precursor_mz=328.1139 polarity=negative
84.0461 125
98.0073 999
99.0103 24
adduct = [M-H]-
candidate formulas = C8H21FN7O2PS (+3.9 ppm), C17H19N3O2S (+4.2 ppm), C19H20ClNO2 (+8.9 ppm); 51 CHNOPSFCl formulas within 10 ppm
formula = C17H19N3O2S
fragments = 98.0073 C4H4NS-, 84.0461 C4H6NO-
groups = amide; lactam; benzene ring; thiazole
smiles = c1cc(CN2CCCC2=O)cc(C(=O)NCc2nc(C)cs2)c1
name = N-[(4-methyl-1,3-thiazol-2-yl)methyl]-3-[(2-oxopyrrolidin-1-yl)methyl]benzamide
instrument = Bruker timsTOF Pro 2
collision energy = 40 eV
ccs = 187.9
